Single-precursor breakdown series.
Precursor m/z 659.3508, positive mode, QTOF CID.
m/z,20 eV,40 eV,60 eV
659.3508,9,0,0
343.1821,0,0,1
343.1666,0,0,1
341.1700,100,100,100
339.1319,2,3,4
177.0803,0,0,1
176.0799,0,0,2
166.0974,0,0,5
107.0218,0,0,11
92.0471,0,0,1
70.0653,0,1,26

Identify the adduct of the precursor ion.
[2M+Na]+
Top-ranked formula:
C15H22N6O2
Output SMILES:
Cc1nc(C2CCCN2C(=O)Nc2cnn(CC(C)C)c2)no1
Name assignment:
2-(5-methyl-1,2,4-oxadiazol-3-yl)-N-[1-(2-methylpropyl)-1H-pyrazol-4-yl]pyrrolidine-1-carboxamide
